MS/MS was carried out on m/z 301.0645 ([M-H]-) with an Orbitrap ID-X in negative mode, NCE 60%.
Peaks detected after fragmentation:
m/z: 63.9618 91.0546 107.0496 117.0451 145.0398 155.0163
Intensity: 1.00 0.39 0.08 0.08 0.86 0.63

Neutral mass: 302.0725. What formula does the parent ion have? C15H13N2O3S-. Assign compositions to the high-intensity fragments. 155.0163 C7H7O2S-; 145.0398 C8H5N2O-; 117.0451 C7H5N2-; 91.0546 C7H7-; 63.9618 O2S-. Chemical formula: C15H14N2O3S. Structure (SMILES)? N1(S(=O)(=O)c2ccc(C)cc2)C(=O)CNc2ccccc21.
